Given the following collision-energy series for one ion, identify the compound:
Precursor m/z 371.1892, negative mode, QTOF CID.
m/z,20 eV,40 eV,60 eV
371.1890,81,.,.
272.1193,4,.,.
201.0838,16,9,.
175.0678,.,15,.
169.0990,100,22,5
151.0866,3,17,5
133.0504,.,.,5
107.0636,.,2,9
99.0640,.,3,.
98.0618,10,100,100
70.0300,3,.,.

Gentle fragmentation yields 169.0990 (C8H13N2O2-) as the main ion, while stronger fragmentation makes 98.0618 (C5H8NO-) the main ion.
Adduct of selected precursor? [M-H]-. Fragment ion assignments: 201.0838 C12H10FN2-; 175.0678 C10H8FN2-; 169.0990 C8H13N2O2-; 151.0866 C8H11N2O-; 98.0618 C5H8NO-. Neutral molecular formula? C20H25FN4O2. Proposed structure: Cc1c(C(C)NC(=O)CCNC(=O)C2CC2C)cnn1-c1ccc(F)cc1.
